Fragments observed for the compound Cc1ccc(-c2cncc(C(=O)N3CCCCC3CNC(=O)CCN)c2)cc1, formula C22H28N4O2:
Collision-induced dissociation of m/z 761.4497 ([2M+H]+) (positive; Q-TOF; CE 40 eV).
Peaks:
381.2289[100]
363.2184[15]
293.1662[4]
310.1918[3]
352.2017[3]
292.1813[2]
Collision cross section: 278.9
